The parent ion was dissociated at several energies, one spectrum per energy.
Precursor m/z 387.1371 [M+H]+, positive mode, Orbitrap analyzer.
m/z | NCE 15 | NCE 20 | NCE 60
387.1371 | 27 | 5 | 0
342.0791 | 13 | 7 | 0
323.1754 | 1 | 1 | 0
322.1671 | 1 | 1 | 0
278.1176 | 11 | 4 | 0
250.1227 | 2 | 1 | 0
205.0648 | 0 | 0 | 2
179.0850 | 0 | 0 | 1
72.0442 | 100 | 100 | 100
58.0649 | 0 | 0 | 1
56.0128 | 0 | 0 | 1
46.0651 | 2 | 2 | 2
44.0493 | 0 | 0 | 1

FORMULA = C20H22N2O4S
SMILES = CN(C)C(=O)C1c2ccccc2-c2ccccc2C(C(=O)N(C)C)S1(=O)=O
